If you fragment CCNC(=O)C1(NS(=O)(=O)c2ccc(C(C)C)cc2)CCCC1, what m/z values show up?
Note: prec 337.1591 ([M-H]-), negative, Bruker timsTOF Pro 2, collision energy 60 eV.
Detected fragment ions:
63.964 (111), 77.965 (34), 78.973 (115), 79.982 (278), 118.067 (251), 119.086 (49), 134.098 (695), 135.081 (77), 182.028 (317), 183.036 (229), 183.049 (110), 198.060 (999)
